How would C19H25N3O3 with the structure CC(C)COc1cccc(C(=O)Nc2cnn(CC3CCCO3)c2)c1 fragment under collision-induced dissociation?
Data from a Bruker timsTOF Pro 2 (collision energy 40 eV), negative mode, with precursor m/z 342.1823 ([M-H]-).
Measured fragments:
342.1798 27 C19H24N3O3-
257.1155 13
108.0191 100 C4H2N3O-
92.0244 54 C4H2N3-
Ion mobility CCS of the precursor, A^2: 213.1
